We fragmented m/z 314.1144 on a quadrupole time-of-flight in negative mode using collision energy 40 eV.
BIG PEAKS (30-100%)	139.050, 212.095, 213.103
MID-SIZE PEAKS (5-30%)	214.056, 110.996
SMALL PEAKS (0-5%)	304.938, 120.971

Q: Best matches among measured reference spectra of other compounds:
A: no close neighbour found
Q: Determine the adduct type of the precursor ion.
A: [M-H]-
Q: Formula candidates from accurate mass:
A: C16H17N3O4 (-0.7 ppm), C12H21F3NO3P (+1.8 ppm), C9H14FN9O3 (+4.2 ppm), C16H17F4NO (-9.4 ppm); 44 CHNOPSFCl formulas within 10 ppm
Q: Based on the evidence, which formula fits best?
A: C16H17N3O4
Q: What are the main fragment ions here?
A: 139.050 C6H7N2O2-
Q: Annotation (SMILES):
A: Cc1cc(C)cc(C(NC(=O)c2ccc(=O)n(C)n2)C(=O)O)c1
